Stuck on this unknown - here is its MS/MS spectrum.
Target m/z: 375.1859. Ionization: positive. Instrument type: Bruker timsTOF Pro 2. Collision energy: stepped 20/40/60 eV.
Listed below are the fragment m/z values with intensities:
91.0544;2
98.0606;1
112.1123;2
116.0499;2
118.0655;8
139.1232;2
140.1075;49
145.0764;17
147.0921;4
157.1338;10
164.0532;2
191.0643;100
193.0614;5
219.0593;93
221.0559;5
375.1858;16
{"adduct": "[M+H]+", "neutral_mass": "374.1776", "precursor_ion": "C19H27N4O2S+", "fragments": "219.0593 C11H11N2OS+, 191.0643 C10H11N2S+, 157.1338 C8H17N2O+, 145.0764 C9H9N2+, 140.1075 C8H14NO+", "formula": "C19H26N4O2S", "rdbe": "9", "groups": "amide; lactam; nitrile; thioether; pyridine", "name": "2-[(3-cyano-4,5,6-trimethylpyridin-2-yl)sulfanyl]-N-[2-(2-oxoazepan-1-yl)ethyl]acetamide", "smiles": "Cc1nc(SCC(=O)NCCN2CCCCCC2=O)c(C#N)c(C)c1C"}
